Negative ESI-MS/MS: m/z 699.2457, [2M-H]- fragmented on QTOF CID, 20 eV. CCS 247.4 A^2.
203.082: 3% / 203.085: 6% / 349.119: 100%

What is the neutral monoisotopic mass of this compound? 350.1267
State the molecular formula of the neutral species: C20H18N2O4
Please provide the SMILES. O=C(O)C(Cc1c[nH]c2ccccc12)NC(=O)C1COc2ccccc21
